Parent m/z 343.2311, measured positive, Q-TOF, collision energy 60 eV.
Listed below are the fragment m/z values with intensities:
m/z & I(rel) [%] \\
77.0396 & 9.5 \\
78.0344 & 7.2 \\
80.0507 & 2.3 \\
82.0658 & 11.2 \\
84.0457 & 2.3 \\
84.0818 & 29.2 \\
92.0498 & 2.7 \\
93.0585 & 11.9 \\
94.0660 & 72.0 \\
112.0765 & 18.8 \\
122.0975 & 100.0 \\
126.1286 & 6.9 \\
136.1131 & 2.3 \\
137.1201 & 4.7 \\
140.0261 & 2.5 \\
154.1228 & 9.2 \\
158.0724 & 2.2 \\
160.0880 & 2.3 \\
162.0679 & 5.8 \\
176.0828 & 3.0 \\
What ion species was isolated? [M+H]+
Top-ranked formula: C17H28F2N4O
Structure, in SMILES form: CC(C)Cn1cc(NC(=O)C2CCN(C(C)C)CC2)c(C(F)F)n1
